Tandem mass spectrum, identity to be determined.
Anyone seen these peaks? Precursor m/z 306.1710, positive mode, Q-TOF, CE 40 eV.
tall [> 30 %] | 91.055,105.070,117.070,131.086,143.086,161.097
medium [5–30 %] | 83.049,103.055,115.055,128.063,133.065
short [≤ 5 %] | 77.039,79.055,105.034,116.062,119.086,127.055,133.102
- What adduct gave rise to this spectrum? [M+H]+
- What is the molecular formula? C17H23NO4
- Assigned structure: CCOC(=O)CCNC(=O)C1(c2ccccc2)CCOCC1
- Compound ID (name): ethyl 3-[(4-phenyloxan-4-yl)formamido]propanoate
